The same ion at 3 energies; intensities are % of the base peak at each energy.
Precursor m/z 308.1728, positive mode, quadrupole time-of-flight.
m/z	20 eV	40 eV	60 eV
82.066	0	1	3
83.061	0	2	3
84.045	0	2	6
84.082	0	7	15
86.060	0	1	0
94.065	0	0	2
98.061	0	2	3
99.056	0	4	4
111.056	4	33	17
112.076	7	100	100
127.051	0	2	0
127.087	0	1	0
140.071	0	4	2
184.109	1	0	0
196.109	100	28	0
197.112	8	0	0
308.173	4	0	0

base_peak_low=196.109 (C9H14N3O2+); base_peak_high=112.076 (C6H10NO+)
{"adduct": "[M+H]+", "formula": "C14H21N5O3", "smiles": "CCCc1nc(CN2CC(C)OC(c3nnc(C)o3)C2)no1"}
